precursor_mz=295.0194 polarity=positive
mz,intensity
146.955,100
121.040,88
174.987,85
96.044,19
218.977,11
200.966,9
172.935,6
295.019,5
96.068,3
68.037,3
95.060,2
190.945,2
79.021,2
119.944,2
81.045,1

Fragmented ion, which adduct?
[M+H]+
What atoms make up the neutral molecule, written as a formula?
C11H11BrN4O
Major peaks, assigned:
200.966 C6H6BrN2O+, 174.987 C5H8BrN2+, 172.935 C4H2BrN2O+, 146.955 C3H4BrN2+, 121.040 C6H5N2O+
Structure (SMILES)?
c1c(Br)c(C(=O)Nc2cccnc2)nn1CC
Instrument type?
Orbitrap ID-X
Collision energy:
NCE 45
